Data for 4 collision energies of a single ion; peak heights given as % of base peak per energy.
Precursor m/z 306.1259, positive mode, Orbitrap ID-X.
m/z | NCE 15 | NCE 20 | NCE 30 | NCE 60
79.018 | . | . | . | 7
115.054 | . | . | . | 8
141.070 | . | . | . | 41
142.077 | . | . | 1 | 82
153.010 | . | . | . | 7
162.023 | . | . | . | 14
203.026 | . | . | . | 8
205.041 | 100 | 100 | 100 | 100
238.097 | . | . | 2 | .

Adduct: [M+H]+
Assign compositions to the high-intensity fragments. 205.041 C12H10ClO+, 162.023 C10H7Cl+, 142.077 C11H10+, 141.070 C11H9+
MolecularFormula: C17H20ClNO2
Output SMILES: Cc1c(Cl)cccc1-c1ccc(CNCC2CCCO2)o1
